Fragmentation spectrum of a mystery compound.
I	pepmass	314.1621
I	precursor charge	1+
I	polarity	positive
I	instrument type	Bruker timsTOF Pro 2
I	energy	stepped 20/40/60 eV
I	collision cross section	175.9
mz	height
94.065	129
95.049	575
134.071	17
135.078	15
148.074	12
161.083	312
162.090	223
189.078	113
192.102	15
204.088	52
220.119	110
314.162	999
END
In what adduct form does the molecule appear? [M+H]+
Which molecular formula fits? C16H19N5O2
Tentative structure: o1c(C)ccc1CN(C)C(=O)Cc1c(C)nc2ncnn2c1C
